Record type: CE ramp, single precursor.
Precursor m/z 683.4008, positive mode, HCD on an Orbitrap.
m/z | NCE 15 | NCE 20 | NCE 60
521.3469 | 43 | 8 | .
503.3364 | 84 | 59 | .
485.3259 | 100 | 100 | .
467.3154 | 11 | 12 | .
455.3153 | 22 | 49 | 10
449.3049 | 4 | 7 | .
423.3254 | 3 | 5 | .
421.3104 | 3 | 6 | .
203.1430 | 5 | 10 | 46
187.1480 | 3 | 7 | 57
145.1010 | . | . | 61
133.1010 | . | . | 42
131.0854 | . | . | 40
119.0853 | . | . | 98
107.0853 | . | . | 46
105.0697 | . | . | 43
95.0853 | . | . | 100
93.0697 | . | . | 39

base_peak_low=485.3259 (C30H45O5+); base_peak_high=95.0853 (C7H11+)
{"adduct": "[M+H]+", "fragments": "521.3469 C30H49O7+, 503.3364 C30H47O6+, 485.3259 C30H45O5+, 467.3154 C30H43O4+, 455.3153 C29H43O4+, 203.1430 C14H19O+, 187.1480 C14H19+, 145.1010 C11H13+", "formula": "C36H58O12", "smiles": "CC1(C)CCC2(C(=O)O)C(O)CC3(C)C(=CCC4C5(C)CC(O)C(OC6OC(CO)C(O)C(O)C6O)C(CO)(CO)C5CCC43C)C2C1"}
